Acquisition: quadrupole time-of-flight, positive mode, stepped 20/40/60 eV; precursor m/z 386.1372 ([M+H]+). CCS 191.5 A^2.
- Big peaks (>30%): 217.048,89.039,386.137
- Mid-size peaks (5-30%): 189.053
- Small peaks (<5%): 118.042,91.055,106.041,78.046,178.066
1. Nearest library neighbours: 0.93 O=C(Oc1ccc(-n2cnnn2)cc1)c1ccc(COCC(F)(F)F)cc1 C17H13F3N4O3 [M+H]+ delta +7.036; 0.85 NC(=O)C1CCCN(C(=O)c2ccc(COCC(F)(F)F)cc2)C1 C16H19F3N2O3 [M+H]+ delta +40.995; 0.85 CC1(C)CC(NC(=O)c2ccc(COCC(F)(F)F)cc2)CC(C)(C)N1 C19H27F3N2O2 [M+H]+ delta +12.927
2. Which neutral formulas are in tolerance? C22H18F3NO2 (+2.5 ppm), C12H16F5N7O2 (+3.5 ppm), C15H21FN5O4P (-4.1 ppm), C15H28ClNO6S (-6.9 ppm), C13H20FN9S2 (+8.3 ppm); 117 CHNOPSFCl formulas within 10 ppm
3. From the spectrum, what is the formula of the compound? C22H18F3NO2
4. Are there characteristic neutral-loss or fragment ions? 91.055 = benzyl/tropylium
5. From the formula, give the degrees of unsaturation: 13
6. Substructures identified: amide; benzene ring; trifluoromethyl
7. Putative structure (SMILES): O=C(Nc1ccccc1-c1ccccc1)c1ccc(COCC(F)(F)F)cc1
8. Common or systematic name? N-{[1,1'-biphenyl]-2-yl}-4-[(2,2,2-trifluoroethoxy)methyl]benzamide
